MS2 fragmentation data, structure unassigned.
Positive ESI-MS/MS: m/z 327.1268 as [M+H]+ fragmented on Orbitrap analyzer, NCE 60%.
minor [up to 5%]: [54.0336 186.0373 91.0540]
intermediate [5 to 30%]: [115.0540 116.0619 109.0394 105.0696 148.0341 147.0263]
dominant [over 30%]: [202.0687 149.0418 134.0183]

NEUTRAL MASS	326.1201
PRECURSOR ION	C17H19N4OS+
FRAGMENTS	202.0687 C12H12NS+; 109.0394 C5H5N2O+
FORMULA	C17H18N4OS
RDBE	11
GROUPS	amide, benzene ring, pyrazole, thiazole
SMILES	Cc1sc(CCNC(=O)c2ccnn2C)nc1-c1ccccc1
